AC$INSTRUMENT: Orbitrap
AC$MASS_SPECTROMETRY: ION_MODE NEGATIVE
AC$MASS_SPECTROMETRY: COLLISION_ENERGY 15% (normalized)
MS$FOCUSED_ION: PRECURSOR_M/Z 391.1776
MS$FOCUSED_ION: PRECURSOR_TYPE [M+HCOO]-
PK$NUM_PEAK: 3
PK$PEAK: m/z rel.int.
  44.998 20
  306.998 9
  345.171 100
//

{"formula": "C21H22N4O", "rdbe": "13"}
